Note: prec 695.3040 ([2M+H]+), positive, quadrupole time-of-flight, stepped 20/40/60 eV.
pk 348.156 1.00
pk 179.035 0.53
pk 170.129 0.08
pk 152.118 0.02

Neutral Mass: 347.1481
Formula: C17H21N3O5
Smiles: O=C(O)COc1ccc(C(=O)N2CCCC(N3CCNC3=O)C2)cc1
